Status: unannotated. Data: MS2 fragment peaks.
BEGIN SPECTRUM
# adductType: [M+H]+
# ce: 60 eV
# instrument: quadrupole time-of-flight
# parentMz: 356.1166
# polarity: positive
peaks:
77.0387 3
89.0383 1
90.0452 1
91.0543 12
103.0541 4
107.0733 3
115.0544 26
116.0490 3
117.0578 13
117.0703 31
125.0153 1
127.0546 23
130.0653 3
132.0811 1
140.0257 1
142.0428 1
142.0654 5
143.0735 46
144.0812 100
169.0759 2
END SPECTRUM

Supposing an [M+H]+ ion, M works out to 356.1166 - 1.0073 = 355.1093 Da.
At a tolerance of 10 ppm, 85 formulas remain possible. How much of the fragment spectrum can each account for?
C14H15F2N5O4 +0.3 ppm, 99%
C15H19FN3O4P -1.1 ppm, 99%
C19H18ClN3O2 +1.6 ppm, 99%
C17H14FN5O3 +3.5 ppm, 99%
Fragment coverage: C19H18ClN3O2 equals C14H15F2N5O4. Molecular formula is C19H18ClN3O2 (+1.6 ppm, RDBE 12).
Going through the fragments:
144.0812 C10H10N+, loss of C9H9ClN2O2
143.0735 C10H9N+, loss of C9H10ClN2O2
127.0546 C10H7+, loss of C9H12ClN3O2
117.0578 C8H7N+, loss of C11H12ClN2O2
115.0544 C9H7+, loss of C10H12ClN3O2
These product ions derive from Cc1ccc(NC(=O)C(=O)NCCc2c[nH]c3ccccc23)cc1Cl, molecular formula C19H18ClN3O2.
